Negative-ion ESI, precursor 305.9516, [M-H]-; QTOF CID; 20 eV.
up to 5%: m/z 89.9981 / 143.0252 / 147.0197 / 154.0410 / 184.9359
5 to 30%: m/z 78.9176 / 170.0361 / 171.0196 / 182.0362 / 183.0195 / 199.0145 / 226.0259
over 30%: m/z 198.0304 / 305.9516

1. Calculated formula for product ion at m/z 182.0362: C10H4N3O-
2. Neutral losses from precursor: BrH (hydrogen bromide) to 226.0259
3. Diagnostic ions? 78.9176 = bromide
4. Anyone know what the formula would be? C11H6BrN3O3
5. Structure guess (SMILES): Oc1cncc(-c2nc(-c3ccc(Br)o3)no2)c1
